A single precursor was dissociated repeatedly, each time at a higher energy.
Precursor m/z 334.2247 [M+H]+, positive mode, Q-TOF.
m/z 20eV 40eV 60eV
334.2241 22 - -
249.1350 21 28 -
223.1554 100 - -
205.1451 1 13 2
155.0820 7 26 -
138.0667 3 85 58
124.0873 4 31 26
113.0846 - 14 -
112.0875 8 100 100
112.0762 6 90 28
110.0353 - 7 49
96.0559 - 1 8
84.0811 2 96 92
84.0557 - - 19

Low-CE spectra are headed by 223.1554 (C11H19N4O+); high-CE spectra are headed by 112.0875 (C5H10N3+).
Question: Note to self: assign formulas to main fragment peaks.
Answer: 249.1350 C12H17N4O2+; 223.1554 C11H19N4O+; 205.1451 C11H17N4+; 155.0820 C7H11N2O2+; 138.0667 C6H8N3O+; 124.0873 C6H10N3+; 112.0875 C5H10N3+; 112.0762 C6H10NO+
Question: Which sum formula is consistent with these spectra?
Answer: C17H27N5O2
Question: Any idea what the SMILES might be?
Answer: CCc1cc(NC(=O)C2CCCN(C(=O)NC3CCCC3)C2)[nH]n1
